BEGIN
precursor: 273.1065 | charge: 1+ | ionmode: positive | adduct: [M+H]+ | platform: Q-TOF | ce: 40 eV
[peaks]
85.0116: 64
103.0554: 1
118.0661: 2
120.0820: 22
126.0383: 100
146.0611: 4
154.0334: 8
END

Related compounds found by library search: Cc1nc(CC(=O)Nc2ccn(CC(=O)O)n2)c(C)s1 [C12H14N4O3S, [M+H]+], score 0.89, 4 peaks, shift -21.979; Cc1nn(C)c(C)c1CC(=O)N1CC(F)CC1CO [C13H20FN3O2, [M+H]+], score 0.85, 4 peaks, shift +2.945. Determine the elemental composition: C15H16N2OS. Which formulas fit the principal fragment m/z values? 154.0334 C7H8NOS+, 146.0611 C9H8NO+, 126.0383 C6H8NS+, 120.0820 C8H10N+. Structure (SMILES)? Cc1nc(CC(=O)N2CCc3ccccc32)c(C)s1.
